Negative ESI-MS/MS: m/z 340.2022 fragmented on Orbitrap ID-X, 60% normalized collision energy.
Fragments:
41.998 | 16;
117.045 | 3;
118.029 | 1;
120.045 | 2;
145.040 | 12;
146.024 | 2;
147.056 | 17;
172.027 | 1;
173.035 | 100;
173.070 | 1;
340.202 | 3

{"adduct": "[M-H]-", "formula": "C20H27N3O2", "smiles": "O=C1NCc2c(NC(=O)N3CCCC4(CCCCC4)CC3)cccc21"}
